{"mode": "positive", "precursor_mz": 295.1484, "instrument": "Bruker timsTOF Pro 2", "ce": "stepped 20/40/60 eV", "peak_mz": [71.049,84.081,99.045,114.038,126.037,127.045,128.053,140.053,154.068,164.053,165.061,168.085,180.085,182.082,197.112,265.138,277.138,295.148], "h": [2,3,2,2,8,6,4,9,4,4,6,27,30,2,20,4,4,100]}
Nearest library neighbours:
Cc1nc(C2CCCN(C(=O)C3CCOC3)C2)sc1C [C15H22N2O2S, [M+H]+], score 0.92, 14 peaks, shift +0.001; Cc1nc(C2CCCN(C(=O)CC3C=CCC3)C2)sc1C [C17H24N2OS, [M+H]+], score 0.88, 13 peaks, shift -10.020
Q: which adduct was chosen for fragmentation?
[M+H]+
Determine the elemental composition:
C15H22N2O2S
Fragment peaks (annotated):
197.112 C10H17N2S+, 180.085 C10H14NS+, 168.085 C9H14NS+, 140.053 C7H10NS+, 126.037 C6H8NS+
Anyone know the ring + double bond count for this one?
6
Substructure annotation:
amide, piperidine, thiazole
Predicted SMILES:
CCc1csc(C2CCCN(C(=O)C3CCOC3)C2)n1
Identify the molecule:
3-(4-ethyl-1,3-thiazol-2-yl)-1-(oxolane-3-carbonyl)piperidine
